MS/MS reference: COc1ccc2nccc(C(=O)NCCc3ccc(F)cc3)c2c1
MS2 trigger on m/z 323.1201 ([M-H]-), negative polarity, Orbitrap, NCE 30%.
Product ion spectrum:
m/z (Th)	Rel. Int.	label
41.9980	104	CNO-
128.0498	694	C9H6N-
130.0653	177	C9H8N-
144.0447	191	C9H6NO-
158.0602	1000	C10H8NO-
323.1194	241	C19H16FN2O2-
